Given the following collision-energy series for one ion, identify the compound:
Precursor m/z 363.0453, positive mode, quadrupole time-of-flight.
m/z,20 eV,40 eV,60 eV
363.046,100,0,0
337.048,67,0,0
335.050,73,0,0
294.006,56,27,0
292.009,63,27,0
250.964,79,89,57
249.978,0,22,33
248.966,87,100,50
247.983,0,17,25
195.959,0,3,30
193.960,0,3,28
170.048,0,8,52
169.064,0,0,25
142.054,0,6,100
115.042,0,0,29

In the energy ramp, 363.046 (C15H16BrN4O2+) starts as the base peak and 142.054 (C9H6N2+) ends as it.
Q: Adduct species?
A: [M+H]+
Q: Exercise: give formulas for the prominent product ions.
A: 335.050 C14H16BrN4O+; 292.009 C12H11BrN3O+; 249.978 C10H7BrN2O+; 248.966 C10H6BrN2O+; 247.983 C10H7BrN3+; 170.048 C10H6N2O+; 142.054 C9H6N2+
Q: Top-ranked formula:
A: C15H15BrN4O2
Q: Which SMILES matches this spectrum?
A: CC1C(=O)NCCN1C(=O)c1cn(-c2ccc(Br)cc2)cn1
